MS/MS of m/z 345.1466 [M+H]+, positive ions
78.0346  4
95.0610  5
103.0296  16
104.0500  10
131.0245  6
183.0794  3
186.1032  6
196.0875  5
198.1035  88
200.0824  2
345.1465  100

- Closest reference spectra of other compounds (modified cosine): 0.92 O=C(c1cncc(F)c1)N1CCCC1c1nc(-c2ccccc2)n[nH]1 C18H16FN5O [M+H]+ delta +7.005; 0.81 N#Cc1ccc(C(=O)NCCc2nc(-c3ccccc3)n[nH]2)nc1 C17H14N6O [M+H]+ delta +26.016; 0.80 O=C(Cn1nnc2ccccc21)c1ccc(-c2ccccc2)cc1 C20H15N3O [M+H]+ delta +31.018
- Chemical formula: C19H16N6O
- Formula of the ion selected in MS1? C19H17N6O+
- Enter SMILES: N#Cc1ccc(C(=O)N2CCCC2c2nc(-c3ccccc3)n[nH]2)nc1
- MS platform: Bruker timsTOF Pro 2
- Collision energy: 20/40/60 eV combined
- CCS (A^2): 186.8
